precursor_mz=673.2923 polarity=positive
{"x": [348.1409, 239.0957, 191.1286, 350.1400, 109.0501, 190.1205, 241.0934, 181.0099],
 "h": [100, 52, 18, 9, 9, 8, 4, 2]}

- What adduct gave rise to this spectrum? [2M+Na]+
- Elemental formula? C17H24FNO2S
- Fragment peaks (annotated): 190.1205 C10H17NNaO+
- Putative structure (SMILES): CC(C(=O)NCC1CCCCC1)S(=O)Cc1ccccc1F
- Which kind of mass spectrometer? Bruker timsTOF Pro 2
- Energy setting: stepped 20/40/60 eV
- Collision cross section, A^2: 265.8
